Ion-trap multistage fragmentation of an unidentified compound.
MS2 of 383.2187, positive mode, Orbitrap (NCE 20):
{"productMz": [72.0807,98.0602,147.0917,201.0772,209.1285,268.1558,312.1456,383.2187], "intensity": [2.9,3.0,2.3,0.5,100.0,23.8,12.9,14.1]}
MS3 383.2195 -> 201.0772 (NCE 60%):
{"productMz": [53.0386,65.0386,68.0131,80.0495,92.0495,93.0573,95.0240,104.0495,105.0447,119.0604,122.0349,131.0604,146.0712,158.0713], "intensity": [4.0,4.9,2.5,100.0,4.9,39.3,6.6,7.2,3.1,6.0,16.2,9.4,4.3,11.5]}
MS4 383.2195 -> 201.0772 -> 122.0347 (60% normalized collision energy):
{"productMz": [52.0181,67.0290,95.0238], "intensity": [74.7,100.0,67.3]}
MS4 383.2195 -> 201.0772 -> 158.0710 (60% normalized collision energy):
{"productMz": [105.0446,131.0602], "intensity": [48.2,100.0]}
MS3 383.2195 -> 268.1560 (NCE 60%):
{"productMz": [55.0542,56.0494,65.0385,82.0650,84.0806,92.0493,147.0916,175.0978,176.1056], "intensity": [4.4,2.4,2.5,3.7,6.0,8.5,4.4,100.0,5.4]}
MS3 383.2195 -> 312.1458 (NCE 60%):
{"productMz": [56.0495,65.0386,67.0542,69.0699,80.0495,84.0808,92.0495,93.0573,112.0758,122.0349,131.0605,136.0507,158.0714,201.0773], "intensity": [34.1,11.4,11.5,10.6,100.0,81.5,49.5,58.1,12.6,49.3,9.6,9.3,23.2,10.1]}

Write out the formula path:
C20H27N6O2+ -(C10H18N2O)-> C10H9N4O+ -(C5H5N)-> C5H4N3O+
C20H27N6O2+ -(C10H18N2O)-> C10H9N4O+ -(CHNO)-> C9H8N3+
C20H27N6O2+ -(C5H9NO2)-> C15H18N5+
C20H27N6O2+ -(C4H9N)-> C16H18N5O2+
Adduct: [M+H]+
Formula: C20H26N6O2
Smiles: C1C(C(=O)Nc2cnn(Cc3ccncc3)c2)CCCN1C(=O)N1CCCC1
